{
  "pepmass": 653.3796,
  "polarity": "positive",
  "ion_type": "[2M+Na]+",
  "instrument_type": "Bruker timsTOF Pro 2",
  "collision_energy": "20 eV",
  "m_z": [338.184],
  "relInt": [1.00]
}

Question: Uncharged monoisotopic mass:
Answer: 315.1947
Question: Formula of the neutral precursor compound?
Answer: C18H25N3O2
Question: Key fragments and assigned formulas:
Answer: 338.184 C18H25N3NaO2+
